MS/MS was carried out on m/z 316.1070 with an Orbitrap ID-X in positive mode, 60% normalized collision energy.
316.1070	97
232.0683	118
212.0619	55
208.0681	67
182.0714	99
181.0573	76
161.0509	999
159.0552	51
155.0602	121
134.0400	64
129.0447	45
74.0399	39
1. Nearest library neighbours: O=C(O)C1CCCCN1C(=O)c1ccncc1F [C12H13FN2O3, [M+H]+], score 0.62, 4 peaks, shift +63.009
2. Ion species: [M+H]+
3. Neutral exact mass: 315.0995
4. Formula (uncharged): C14H13F4N3O
5. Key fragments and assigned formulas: 232.0683 C12H8F2N3+, 212.0619 C12H7FN3+, 208.0681 C10H8F2N3+, 182.0714 C11H8N3+, 181.0573 C9H7F2N2+, 161.0509 C9H6FN2+, 155.0602 C10H7N2+, 129.0447 C8H5N2+
6. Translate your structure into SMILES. FC(F)c1nc(N2CCOC(C(F)F)C2)c2ccccc2n1
